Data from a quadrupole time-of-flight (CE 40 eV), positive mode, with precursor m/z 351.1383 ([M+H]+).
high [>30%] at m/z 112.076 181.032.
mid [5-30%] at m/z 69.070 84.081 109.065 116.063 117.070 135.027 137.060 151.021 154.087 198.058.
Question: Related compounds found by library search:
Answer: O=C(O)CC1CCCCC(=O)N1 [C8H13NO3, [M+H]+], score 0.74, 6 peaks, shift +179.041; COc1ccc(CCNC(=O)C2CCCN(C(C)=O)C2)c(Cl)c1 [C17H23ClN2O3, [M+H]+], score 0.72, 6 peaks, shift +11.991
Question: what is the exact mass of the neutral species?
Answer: 350.1300
Question: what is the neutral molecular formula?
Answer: C17H22N2O4S
Question: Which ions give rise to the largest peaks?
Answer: 181.032 C9H9O2S+, 154.087 C8H12NO2+, 112.076 C6H10NO+
Question: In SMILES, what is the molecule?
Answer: C1CCCC(=O)NC1CC(=O)NC1CCS(=O)(=O)c2ccccc21
